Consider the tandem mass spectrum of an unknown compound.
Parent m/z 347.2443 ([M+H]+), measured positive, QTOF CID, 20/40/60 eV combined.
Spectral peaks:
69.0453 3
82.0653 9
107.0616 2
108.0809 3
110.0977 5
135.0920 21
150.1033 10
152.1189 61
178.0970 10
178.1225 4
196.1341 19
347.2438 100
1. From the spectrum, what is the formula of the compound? C19H30N4O2
2. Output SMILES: O=C(C1CCOC1CC1CCNCC1)N1CCC(c2ncc[nH]2)CC1
